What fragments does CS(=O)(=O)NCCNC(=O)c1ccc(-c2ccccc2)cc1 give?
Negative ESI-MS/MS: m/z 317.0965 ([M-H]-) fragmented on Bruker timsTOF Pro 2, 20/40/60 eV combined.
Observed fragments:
intense (30-100%): 78.974 [HNO2S-], 93.997 [CH4NO2S-], 317.097 [C16H17N2O3S-]. moderate (5-30%): 239.119 [C15H15N2O-]. faint (0-5%): 153.070, 196.076 [C13H10NO-].
